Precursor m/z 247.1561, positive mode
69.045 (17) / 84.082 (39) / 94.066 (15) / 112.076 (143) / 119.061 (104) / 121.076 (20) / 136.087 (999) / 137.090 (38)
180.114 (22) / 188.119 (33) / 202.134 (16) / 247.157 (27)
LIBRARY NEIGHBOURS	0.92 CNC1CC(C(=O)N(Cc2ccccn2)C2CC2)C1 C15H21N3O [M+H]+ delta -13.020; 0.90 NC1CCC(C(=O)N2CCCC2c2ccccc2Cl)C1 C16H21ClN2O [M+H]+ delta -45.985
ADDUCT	[M+H]+
CANDIDATE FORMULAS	C13H18N4O (+3.1 ppm), C11H23N2O2P (-3.6 ppm), C12H23ClN2O (-4.3 ppm), C8H18F4N4 (+8.4 ppm); 7 CHNOPSFCl formulas within 10 ppm
FORMULA	C13H18N4O
PRECURSOR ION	C13H19N4O+
FRAGMENTS	188.119 C11H14N3+, 136.087 C7H10N3+, 119.061 C7H7N2+, 112.076 C6H10NO+, 84.082 C5H10N+
SMILES	C1(C)NC(=O)CCC1Nc1ccnc(C2CC2)n1
INSTRUMENT	Bruker timsTOF Pro 2
COLLISION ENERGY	40 eV
CCS	163.7
